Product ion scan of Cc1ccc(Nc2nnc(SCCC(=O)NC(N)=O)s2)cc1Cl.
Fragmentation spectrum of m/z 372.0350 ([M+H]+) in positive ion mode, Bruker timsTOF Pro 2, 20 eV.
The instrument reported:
115.051=0.11; 257.993=1.00; 312.003=0.31; 355.009=0.28
